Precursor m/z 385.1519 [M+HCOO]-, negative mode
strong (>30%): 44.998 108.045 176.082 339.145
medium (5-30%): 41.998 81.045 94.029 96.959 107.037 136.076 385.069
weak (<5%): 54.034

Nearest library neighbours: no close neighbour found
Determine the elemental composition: C18H20N4O3
Annotate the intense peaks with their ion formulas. 339.145 C18H19N4O3-, 108.045 C6H6NO-, 81.045 C4H5N2-, 41.998 CNO-
NEUTRAL_LOSSES: CH2O2 (formic acid from the adduct) to 339.145
Telltale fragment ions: 41.998 = cyanate
Translate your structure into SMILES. CCOc1ccccc1NC(=O)NCc1ccc(-c2ccnn2C)o1
Which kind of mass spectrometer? Orbitrap ID-X
CE: merged NCE 15/20/60
